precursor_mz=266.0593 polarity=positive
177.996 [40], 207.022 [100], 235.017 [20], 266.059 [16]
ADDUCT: [M+H]+
FORMULA: C11H11N3O3S
FRAGMENTS: 235.017 C10H7N2O3S+, 207.022 C9H7N2O2S+, 177.996 C8H4NO2S+
GROUPS: amide; furan; thiazole
SMILES: CNC(=O)CNC(=O)c1cnc(-c2ccco2)s1
INSTRUMENT: Orbitrap ID-X
COLLISION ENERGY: NCE 20
